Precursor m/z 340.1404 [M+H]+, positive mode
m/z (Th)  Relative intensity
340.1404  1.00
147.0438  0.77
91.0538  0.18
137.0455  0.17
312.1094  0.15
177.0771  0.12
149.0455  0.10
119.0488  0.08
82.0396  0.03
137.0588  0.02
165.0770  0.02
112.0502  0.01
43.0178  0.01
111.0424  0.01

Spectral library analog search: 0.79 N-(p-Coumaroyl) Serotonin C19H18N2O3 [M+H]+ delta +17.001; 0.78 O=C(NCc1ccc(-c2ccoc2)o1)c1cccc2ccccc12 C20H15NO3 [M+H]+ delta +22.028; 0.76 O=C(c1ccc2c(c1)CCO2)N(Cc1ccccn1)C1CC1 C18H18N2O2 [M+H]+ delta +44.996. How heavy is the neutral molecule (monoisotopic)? 339.1331. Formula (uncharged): C17H17N5O3. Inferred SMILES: CCOc1nccn2c(CNC(=O)c3ccc(C(C)=O)cc3)nnc12. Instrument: Orbitrap ID-X. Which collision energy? stepped or merged NCE 15/20/30/60.
